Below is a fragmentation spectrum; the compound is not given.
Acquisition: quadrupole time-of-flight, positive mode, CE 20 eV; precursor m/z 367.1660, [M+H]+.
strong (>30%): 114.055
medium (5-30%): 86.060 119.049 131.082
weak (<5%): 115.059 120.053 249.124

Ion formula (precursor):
C21H23N2O4+
Annotated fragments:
249.124 C13H17N2O3+; 131.082 C5H11N2O2+; 119.049 C8H7O+; 114.055 C5H8NO2+; 86.060 C4H8NO+
Best-fit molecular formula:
C21H22N2O4
Name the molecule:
N,N'-bis(2,3-dihydro-1-benzofuran-3-yl)pentanediamide
What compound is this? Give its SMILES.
O=C(CCCC(=O)NC1COc2ccccc21)NC1COc2ccccc21
